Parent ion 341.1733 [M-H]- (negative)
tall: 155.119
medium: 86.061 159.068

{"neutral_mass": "342.1804", "candidate_formulas": "C17H22N6O2 (+0.4 ppm), C13H30N2O6S (-5.5 ppm), C19H28F2OS (-6.8 ppm), C18H31O2PS (+6.8 ppm); 42 CHNOPSFCl formulas within 10 ppm", "formula": "C17H22N6O2", "fragments": "159.068 C8H7N4-, 155.119 C8H15N2O-, 86.061 C4H8NO-", "smiles": "CCNC(=O)C1CCCN(C(=O)Nc2ccc(-n3cccn3)nc2)C1", "instrument": "Bruker timsTOF Pro 2", "collision_energy": "40 eV", "ccs": "197.1"}
